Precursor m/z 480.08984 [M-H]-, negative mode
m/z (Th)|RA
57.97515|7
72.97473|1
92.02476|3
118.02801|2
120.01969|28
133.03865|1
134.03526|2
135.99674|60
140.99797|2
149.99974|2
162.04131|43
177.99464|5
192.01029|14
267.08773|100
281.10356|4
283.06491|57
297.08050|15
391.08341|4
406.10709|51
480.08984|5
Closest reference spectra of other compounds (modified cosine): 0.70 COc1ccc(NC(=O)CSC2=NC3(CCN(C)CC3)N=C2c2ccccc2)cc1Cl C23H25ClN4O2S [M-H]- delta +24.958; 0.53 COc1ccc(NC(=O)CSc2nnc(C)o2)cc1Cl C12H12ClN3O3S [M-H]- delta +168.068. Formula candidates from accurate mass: C23H20ClN5O3S (-0.9 ppm), C18H23ClF2N3O6P (-2.1 ppm), C13H21Cl2F4N9S (+3.6 ppm), C17H24FN3O8S2 (-3.7 ppm); 198 CHNOPSFCl formulas within 5 ppm. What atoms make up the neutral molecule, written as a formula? C23H20ClN5O3S. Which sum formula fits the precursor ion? C23H19ClN5O3S-. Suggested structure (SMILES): COc1ccc(NC(=O)CSc2nc3nccnc3c(=O)n2Cc2ccc(C)cc2)cc1Cl. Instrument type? Orbitrap ID-X. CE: stepped or merged NCE 15/20/60.
